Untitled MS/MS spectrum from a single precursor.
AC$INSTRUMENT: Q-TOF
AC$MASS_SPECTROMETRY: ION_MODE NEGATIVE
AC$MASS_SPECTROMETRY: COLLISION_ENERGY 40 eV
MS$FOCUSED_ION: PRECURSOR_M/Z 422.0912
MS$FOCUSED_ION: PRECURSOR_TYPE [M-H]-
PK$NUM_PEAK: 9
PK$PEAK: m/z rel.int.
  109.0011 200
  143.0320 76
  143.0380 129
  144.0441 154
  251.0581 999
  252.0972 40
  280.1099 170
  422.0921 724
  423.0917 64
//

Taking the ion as [M-H]-, the neutral mass is 422.0912 + 1.0073 = 423.0985 Da.
Mass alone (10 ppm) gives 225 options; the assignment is C18H16F3N5O2S, error +1.9 ppm, RDBE 12.
Main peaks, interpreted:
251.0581 C8H10F3N4S-, loss of C10H5NO2
144.0441 C9H6NO-, loss of C9H9F3N4OS
Fragment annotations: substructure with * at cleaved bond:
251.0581 *N1CCCN(c2nnc(C(F)(F)F)s2)CC1
144.0441 *c1c[nH]c(=O)c2ccccc12
Result: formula C18H16F3N5O2S, SMILES s1c(N2CCCN(C(=O)c3c[nH]c(=O)c4ccccc34)CC2)nnc1C(F)(F)F
